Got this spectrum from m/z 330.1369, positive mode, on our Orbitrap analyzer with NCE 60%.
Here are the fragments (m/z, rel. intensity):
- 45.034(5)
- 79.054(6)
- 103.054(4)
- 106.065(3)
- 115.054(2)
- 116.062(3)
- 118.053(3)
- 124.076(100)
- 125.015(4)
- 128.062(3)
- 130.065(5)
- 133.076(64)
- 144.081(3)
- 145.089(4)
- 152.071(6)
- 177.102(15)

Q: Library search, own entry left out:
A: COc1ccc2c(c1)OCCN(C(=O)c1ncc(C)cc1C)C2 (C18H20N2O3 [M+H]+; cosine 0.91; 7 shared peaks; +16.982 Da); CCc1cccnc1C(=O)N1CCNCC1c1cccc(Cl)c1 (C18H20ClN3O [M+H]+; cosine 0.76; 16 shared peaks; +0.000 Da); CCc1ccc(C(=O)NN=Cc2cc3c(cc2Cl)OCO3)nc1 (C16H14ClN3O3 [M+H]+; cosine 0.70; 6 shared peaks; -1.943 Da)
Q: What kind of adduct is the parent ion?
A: [M+H]+
Q: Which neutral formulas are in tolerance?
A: C18H20ClN3O (+0.4 ppm), C8H18ClF2N9O (+1.6 ppm), C12H24FNO6S (-3.7 ppm), C16H19N5OS (-4.3 ppm), C16H25ClNO2P (-4.6 ppm); 20 CHNOPSFCl formulas within 5 ppm
Q: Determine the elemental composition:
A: C18H20ClN3O
Q: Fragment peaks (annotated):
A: 177.102 C10H13N2O+; 145.089 C10H11N+; 133.076 C8H9N2+; 130.065 C9H8N+; 79.054 C6H7+
Q: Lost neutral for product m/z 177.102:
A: C8H8ClN
Q: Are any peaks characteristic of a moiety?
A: 125.015 = chlorobenzyl
Q: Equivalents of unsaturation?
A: 10
Q: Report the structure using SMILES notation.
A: CCc1ccnc(C(=O)N2CCNC(c3ccc(Cl)cc3)C2)c1
